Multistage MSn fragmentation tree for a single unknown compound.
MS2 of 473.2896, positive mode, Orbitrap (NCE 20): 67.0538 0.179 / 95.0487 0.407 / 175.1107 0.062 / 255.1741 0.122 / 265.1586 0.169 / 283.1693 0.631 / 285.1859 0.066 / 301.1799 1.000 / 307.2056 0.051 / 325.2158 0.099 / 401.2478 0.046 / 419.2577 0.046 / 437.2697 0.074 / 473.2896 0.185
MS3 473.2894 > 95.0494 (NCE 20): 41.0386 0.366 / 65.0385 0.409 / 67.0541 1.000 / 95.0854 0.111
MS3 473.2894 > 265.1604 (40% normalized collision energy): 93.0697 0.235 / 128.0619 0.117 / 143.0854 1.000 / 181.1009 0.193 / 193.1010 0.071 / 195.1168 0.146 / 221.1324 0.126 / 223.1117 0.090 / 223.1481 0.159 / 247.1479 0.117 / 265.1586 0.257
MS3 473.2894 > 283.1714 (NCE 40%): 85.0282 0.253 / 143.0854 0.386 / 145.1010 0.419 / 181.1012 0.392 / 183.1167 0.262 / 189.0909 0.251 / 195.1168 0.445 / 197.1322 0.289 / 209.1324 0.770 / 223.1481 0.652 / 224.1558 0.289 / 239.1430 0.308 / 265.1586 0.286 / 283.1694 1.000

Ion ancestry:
C28H41O6+ -(C22H34O5)-> C6H7O+
C28H41O6+ -(C9H20O5)-> C19H21O+
C28H41O6+ -(C9H18O4)-> C19H23O2+
1. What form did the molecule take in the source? [M+H]+
2. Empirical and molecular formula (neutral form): C28H40O6
3. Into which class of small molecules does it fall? Steroids and steroid derivatives
4. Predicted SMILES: CC1=C(CO)C(=O)OC(C(C)C2CCC3C4CC5OC56C(O)CCC(=O)C6(C)C4CCC23C)C1
5. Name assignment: Dihydrowithaferin A
